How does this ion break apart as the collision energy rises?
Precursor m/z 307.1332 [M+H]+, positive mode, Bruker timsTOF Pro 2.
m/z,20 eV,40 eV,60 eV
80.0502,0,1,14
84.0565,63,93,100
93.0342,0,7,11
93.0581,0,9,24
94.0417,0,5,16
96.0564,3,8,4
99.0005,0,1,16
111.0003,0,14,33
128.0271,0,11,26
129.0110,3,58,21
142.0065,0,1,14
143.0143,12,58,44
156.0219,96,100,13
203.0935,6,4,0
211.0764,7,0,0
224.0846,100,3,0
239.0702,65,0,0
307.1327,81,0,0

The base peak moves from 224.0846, C12H15ClNO+, at the lowest energy to 84.0565, C3H6N3+, at the highest.
Can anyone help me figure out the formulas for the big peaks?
239.0702 C10H12ClN4O+, 224.0846 C12H15ClNO+, 156.0219 C7H7ClNO+, 142.0065 C6H5ClNO+, 129.0110 C6H6ClO+, 128.0271 C6H7ClN+, 111.0003 C6H4Cl+, 99.0005 C5H4Cl+
What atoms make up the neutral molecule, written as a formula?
C15H19ClN4O
2D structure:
c1cc(OCC2CCC2)c(NCc2ncnn2C)cc1Cl
